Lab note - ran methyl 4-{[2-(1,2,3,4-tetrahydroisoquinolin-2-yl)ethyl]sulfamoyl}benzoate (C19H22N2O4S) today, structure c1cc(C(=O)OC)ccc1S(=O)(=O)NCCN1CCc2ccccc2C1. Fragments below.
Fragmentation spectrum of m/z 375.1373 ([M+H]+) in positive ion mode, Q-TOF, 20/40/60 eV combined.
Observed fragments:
91.054|5,
103.018|11,
105.070|5,
115.055|4,
117.070|9,
120.021|4,
131.080|7,
134.097|5,
135.045|28,
146.097|14,
160.113|23,
163.051|8,
199.006|8,
242.048|13,
271.075|13,
375.138|100
CCS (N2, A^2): 192.6
